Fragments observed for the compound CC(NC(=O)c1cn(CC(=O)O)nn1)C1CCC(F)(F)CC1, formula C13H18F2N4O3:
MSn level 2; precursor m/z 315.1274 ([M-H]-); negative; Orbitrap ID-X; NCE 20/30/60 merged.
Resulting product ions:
41.9981	7	CNO-
54.0344	8	C3H4N-
68.0501	3	C4H6N-
95.0246	3	C4H3N2O-
96.0451	3	C5H6NO-
97.0404	2
97.0768	7
123.0560	4
125.0717	4
166.1035	3
203.1189	9
223.1251	100
243.1313	32
271.1378	2	C12H17F2N4O-
315.1274	8	C13H17F2N4O3-
